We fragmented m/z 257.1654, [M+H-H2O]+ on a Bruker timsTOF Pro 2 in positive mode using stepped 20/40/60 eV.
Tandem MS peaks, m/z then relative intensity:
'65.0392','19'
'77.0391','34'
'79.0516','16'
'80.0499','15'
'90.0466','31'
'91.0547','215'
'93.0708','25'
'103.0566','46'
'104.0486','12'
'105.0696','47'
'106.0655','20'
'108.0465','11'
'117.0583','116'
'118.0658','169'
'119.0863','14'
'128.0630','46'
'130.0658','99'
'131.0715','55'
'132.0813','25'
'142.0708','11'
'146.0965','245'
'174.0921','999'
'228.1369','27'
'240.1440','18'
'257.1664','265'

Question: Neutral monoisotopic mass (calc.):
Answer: 274.1681
Question: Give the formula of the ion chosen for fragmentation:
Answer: C16H21N2O+
Question: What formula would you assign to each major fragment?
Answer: 174.0921 C11H12NO+; 146.0965 C10H12N+; 130.0658 C9H8N+; 128.0630 C10H8+; 118.0658 C8H8N+; 117.0583 C8H7N+; 105.0696 C8H9+; 91.0547 C7H7+
Question: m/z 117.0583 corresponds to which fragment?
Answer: C8H7N+
Question: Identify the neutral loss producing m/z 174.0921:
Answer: C5H9N
Question: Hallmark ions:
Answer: 91.0547 = benzyl/tropylium; 77.0391 = phenyl
Question: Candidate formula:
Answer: C16H22N2O2
Question: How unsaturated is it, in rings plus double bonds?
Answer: 7
Question: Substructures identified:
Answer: lactam; alcohol; secondary amine; benzene ring
Question: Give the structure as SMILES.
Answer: O=C1CCCN1c1cccc(CNCC2(O)CCC2)c1
